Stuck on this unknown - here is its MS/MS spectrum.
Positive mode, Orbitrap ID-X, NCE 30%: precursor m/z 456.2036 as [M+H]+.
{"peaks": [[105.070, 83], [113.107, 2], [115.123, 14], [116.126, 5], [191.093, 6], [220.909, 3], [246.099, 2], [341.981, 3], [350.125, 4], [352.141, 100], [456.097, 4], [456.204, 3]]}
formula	C26H25N5O3
smiles	c1ccc(C(=O)Cn2c(=O)c3c(nc4n(C(C)c5ccccc5)c(C)c(C)n34)n(C)c2=O)cc1
